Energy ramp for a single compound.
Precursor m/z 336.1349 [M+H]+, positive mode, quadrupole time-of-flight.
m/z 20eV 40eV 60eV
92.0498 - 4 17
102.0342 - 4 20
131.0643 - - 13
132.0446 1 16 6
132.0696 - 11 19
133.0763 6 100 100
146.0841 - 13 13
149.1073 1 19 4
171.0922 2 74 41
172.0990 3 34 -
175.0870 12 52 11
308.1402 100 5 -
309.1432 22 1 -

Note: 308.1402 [C18H18N3O2+] is the top peak at low CE, replaced by 133.0763 [C8H9N2+] once the energy is high.
Fragments	308.1402 C18H18N3O2+; 175.0870 C10H11N2O+; 171.0922 C11H11N2+; 149.1073 C9H13N2+; 146.0841 C9H10N2+; 133.0763 C8H9N2+; 132.0696 C8H8N2+; 132.0446 C8H6NO+
Formula	C19H17N3O3
Smiles	CC1(C)C(=O)Nc2ccccc2N1C(=O)COc1ccccc1C#N
Name	2-[2-(2,2-dimethyl-3-oxo-1,2,3,4-tetrahydroquinoxalin-1-yl)-2-oxoethoxy]benzonitrile
